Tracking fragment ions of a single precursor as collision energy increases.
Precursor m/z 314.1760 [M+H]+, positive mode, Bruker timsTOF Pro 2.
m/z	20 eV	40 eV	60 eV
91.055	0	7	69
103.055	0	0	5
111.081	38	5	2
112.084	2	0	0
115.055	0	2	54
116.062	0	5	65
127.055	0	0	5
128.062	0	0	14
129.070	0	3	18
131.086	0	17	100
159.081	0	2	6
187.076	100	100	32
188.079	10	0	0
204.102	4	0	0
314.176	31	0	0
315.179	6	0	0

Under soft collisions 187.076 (C12H11O2+) leads; under hard collisions 131.086 (C10H11+) leads.
1. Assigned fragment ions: 187.076 C12H11O2+, 131.086 C10H11+, 129.070 C10H9+, 128.062 C10H8+, 116.062 C9H8+, 115.055 C9H7+, 111.081 C7H11O+, 91.055 C7H7+
2. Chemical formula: C19H23NO3
3. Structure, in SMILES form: Cc1ccc(C)c2c(C)c(C(=O)NC3(C4CCOC4)CC3)oc12
